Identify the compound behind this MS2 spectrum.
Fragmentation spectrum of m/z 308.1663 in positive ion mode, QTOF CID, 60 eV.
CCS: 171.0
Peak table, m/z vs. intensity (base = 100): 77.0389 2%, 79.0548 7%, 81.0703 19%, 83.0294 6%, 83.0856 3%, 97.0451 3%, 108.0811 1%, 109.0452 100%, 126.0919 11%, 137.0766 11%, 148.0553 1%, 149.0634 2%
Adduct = [M+H]+
Fragments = 137.0766 C9H10F+; 126.0919 C7H12NO+; 109.0452 C7H6F+; 81.0703 C6H9+; 79.0548 C6H7+
Formula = C17H22FNO3
Groups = carboxylic acid, amide, benzene ring, aryl fluoride
Smiles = CC(C)(C(=O)NC1CCC(C(=O)O)CC1)c1cccc(F)c1
